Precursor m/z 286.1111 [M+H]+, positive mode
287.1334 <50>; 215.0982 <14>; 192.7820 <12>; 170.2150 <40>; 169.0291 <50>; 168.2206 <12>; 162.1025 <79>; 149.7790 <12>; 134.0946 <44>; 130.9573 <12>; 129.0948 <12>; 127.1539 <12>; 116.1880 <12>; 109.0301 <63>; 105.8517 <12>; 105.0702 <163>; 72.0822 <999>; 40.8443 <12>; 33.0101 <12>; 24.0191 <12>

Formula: C13H19NO4S
Fragments: 105.0702 C8H9+, 72.0822 C4H10N+
Rdbe: 5
Name: 2-(N-ethyl-2-ethylbenzenesulfonamido)propanoic acid
Smiles: c1(S(=O)(=O)N(CC)C(C)C(=O)O)ccccc1CC
Instrument: Bruker timsTOF Pro 2
Collision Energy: 20 eV
Ccs: 168.6
